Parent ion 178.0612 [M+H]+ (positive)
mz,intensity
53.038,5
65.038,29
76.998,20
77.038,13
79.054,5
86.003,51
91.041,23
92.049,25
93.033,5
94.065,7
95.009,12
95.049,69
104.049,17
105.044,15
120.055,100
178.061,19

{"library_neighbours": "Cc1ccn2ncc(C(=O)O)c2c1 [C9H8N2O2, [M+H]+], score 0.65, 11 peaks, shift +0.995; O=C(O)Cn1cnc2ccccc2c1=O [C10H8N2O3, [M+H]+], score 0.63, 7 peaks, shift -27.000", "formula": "C8H7N3O2", "smiles": "O=C(O)Cn1nnc2ccccc21", "instrument": "Orbitrap ID-X", "collision_energy": "45% (normalized)"}
